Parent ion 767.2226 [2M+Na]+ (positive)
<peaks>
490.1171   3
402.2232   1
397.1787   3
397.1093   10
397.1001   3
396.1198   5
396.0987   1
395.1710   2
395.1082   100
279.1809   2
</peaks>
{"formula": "C16H24N2O4S2", "instrument": "Bruker timsTOF Pro 2", "collision_energy": "20 eV"}
